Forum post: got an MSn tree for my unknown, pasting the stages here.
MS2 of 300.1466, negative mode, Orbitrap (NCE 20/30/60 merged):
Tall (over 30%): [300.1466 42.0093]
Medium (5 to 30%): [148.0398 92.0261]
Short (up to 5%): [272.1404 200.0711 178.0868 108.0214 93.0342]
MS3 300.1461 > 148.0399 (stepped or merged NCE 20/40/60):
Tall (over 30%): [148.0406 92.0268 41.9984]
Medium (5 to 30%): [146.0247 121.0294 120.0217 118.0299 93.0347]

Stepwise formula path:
C15H18N5O2- -(C7H12N4)-> C8H6NO2-
1. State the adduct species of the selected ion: [M-H]-
2. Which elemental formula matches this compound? C15H19N5O2
3. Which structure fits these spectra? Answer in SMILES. CC(C)Oc1ccc(C(=O)N2CCC(c3nn[nH]n3)C2)cc1
